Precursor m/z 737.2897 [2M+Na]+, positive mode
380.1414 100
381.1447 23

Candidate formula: C19H23N3O2S
Looking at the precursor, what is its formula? C38H46N6NaO4S2+
Instrument: Bruker timsTOF Pro 2
CE: 40 eV
CCS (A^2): 255.1
